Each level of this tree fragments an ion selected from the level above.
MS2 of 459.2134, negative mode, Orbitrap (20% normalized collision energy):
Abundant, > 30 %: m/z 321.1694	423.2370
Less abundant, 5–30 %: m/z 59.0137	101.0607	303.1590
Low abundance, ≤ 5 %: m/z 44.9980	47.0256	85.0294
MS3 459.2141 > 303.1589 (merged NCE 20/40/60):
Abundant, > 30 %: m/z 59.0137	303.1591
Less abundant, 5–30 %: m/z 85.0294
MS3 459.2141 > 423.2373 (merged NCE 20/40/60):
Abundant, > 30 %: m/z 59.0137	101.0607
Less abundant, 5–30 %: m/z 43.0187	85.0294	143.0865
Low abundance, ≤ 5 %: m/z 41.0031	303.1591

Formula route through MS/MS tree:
C23H36ClO7- -(C5H13ClO3)-> C18H23O4-
C23H36ClO7- -(ClH)-> C23H35O7-
Adduct	[M+Cl]-
Formula	C23H36O7
Smiles	C(O)(CC(=O)O)CC(O)CCC1C(C)C=CC2=CC(O)CC(OC(=O)C(C)CC)C21
Name	pravastatin
Main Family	Trichocomaceae
